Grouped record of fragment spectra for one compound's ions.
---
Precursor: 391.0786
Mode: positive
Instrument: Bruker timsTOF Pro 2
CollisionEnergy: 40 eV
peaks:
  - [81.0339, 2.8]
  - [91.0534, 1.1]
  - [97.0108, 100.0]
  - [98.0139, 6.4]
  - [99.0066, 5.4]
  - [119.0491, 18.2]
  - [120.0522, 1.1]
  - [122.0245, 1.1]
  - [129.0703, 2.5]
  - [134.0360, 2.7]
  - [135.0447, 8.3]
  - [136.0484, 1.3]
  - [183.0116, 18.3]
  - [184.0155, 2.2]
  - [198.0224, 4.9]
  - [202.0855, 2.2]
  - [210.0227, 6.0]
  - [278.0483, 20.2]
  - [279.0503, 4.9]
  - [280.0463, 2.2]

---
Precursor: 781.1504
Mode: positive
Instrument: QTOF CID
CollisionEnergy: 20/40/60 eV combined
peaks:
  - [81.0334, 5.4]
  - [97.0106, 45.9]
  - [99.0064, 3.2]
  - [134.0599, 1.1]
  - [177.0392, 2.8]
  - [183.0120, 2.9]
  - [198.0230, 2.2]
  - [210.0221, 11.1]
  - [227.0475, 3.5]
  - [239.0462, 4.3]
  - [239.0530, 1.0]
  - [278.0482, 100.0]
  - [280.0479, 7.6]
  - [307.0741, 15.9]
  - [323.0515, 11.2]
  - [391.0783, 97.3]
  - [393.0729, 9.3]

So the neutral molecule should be 390.0713 from 391.0786 as [M+H]+; 390.0716 from 781.1504 as [2M+H]+.
formula	C18H18N2O4S2
fragments	from the [M+H]+ precursor, 278.0483 C13H12NO4S+; 210.0227 C9H8NO3S+; 183.0116 C8H7O3S+; 119.0491 C8H7O+; 97.0108 C5H5S+
name	5-{[(furan-2-yl)methyl]sulfamoyl}-2-methyl-N-[(thiophen-2-yl)methyl]benzamide
smiles	Cc1ccc(S(=O)(=O)NCc2ccco2)cc1C(=O)NCc1cccs1
